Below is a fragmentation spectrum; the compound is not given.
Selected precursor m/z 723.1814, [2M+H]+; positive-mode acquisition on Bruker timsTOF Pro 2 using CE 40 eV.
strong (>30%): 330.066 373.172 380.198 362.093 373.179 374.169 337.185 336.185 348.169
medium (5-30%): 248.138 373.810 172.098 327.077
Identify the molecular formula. C17H13F2N3O4
Structure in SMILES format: COC(=O)c1n[nH]c2ccc(NC(=O)c3ccc(OC(F)F)cc3)cc12
